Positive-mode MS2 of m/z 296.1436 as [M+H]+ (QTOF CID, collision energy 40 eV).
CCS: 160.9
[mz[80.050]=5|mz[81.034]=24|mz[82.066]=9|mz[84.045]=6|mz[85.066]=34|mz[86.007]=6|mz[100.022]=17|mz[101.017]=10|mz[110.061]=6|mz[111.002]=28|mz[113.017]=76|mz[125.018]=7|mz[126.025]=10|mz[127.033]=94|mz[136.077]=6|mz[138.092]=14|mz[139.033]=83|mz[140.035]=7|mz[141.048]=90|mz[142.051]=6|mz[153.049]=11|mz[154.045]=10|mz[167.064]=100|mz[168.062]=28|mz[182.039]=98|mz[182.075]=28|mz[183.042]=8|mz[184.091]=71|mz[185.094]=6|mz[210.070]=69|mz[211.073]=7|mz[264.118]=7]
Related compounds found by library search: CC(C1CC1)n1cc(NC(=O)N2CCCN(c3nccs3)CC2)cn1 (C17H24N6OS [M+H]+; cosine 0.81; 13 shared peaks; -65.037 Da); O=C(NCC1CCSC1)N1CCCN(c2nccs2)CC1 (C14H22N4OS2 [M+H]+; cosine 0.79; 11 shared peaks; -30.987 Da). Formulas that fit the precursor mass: C14H18F5N (+1.3 ppm), C14H21N3O2S (+3.0 ppm), C15H22NO3P (+8.8 ppm); 22 CHNOPSFCl formulas within 10 ppm. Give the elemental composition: C14H21N3O2S. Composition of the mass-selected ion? C14H22N3O2S+. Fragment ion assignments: 182.039 C7H8N3OS+; 167.064 C8H11N2S+; 141.048 C6H9N2S+; 139.033 C6H7N2S+; 127.033 C5H7N2S+. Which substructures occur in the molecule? amide, methoxy, thiazole. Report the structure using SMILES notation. C1CN(c2nccs2)CCCN1C(=O)C(OC)C1CC1.
